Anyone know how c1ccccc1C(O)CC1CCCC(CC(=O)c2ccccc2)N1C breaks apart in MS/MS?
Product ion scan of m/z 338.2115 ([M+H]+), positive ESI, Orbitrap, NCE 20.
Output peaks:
# abundant, over 30%
216.1384 [C14H18NO+]; 338.2116 [C22H28NO2+]
# less abundant, 5 to 30%
96.0807 [C6H10N+]; 218.1540 [C14H20NO+]; 320.2010 [C22H26NO+]
# low abundance, up to 5%
98.0963 [C6H12N+]; 200.1435 [C14H18N+]
